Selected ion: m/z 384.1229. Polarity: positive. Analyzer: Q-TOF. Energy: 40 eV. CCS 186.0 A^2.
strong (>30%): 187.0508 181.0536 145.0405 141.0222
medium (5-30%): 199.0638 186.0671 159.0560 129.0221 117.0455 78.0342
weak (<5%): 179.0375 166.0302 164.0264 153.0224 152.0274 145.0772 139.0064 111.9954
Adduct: [M+H]+
Formula: C19H18ClN5O2
Name: N-[1-(3-chloropyridin-2-yl)pyrrolidin-3-yl]-5-methyl-3-(pyridin-2-yl)-1,2-oxazole-4-carboxamide
Smiles: n1cccc(Cl)c1N1CCC(NC(=O)c2c(-c3ccccn3)noc2C)C1
